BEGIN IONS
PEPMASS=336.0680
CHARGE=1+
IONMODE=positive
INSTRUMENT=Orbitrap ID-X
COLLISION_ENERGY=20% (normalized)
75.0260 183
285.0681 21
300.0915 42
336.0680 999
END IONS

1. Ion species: [M+H]+
2. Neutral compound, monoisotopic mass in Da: 335.0608
3. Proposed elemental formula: C14H14ClN5OS
4. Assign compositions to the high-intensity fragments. 300.0915 C14H14N5OS+, 75.0260 C3H7S+
5. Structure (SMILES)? CSCCNc1cnn(-c2nc3ccccc3[nH]2)c(=O)c1Cl
